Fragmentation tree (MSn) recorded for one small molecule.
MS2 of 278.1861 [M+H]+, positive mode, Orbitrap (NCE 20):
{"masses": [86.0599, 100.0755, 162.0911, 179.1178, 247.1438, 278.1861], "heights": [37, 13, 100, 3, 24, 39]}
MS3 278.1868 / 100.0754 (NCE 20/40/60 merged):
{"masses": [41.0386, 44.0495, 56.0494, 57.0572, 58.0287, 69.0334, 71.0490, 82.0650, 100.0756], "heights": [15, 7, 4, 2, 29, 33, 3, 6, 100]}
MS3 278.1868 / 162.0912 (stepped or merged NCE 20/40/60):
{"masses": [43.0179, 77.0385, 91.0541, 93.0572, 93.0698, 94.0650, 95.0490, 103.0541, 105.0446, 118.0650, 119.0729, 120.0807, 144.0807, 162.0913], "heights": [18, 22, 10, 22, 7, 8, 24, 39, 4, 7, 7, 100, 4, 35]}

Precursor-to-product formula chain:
C15H24N3O2+, minus C10H14N2O gives C5H10NO+
C15H24N3O2+, minus C5H12N2O gives C10H12NO+
formula: C15H23N3O2
smiles: CNCCCC(=O)NC(C)c1cccc(NC(C)=O)c1
